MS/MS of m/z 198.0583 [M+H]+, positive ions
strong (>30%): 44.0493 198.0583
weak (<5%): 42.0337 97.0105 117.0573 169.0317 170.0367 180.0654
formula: C9H11NO2S
fragments: 44.0493 C2H6N+
smiles: CN1CCc2cc(C(=O)O)sc2C1
instrument: Orbitrap ID-X, MSn scans merged into one pseudo-MS2
collision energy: stepped or merged NCE 20/30/40/60
